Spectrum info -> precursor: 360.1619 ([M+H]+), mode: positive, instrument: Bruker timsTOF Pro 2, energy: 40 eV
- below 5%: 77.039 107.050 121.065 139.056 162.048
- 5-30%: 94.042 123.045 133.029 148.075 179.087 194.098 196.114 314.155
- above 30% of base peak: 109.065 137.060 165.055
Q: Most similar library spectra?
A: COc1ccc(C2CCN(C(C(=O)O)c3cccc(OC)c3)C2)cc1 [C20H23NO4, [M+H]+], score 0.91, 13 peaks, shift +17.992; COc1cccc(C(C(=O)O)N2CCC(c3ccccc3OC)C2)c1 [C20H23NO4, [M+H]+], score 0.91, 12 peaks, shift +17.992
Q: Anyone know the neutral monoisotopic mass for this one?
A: 359.1533
Q: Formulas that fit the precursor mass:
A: C14H26N5O2PS (+0.4 ppm), C20H22FNO4 (+3.7 ppm), C13H25N7OS2 (-4.4 ppm), C16H21N7OS (+5.0 ppm); 65 CHNOPSFCl formulas within 10 ppm
Q: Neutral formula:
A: C20H22FNO4
Q: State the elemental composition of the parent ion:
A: C20H23FNO4+
Q: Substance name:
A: 2-[3-(3-fluoro-4-methoxyphenyl)pyrrolidin-1-yl]-2-(3-methoxyphenyl)acetic acid
Q: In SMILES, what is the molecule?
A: c1ccc(OC)cc1C(C(=O)O)N1CCC(c2ccc(OC)c(F)c2)C1
